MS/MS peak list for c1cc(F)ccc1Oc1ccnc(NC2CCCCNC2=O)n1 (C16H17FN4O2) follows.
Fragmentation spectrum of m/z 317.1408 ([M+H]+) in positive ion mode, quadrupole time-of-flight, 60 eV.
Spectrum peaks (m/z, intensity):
HIGH (over 30%): 84.081. MID (5 to 30%): 67.029 70.029 94.040 95.029 137.052 189.047 206.073. LOW (up to 5%): 67.055 112.051 121.033.
